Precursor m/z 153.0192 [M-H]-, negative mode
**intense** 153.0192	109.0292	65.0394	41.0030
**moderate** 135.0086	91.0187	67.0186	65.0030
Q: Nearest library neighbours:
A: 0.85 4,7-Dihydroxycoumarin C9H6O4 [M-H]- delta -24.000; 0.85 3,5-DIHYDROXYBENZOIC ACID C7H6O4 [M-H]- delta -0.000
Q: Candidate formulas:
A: C5H8F2OS (+0.5 ppm), C7H6O4 (-0.9 ppm)
Q: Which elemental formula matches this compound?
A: C7H6O4
Q: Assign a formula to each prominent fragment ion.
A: 109.0292 C6H5O2-, 91.0187 C6H3O-, 65.0394 C5H5-
Q: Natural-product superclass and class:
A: Shikimates and Phenylpropanoids / Phenolic acids (C6-C1) / Simple phenolic acids
Q: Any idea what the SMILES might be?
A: O=C(O)c1c(O)cccc1O
Q: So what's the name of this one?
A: 2,6-DIHYDROXYBENZOIC ACID
Q: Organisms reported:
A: Olea europaea
Q: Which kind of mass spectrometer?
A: Orbitrap ID-X, MSn scans merged into one pseudo-MS2
Q: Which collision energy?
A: stepped or merged NCE 20/30/40/60
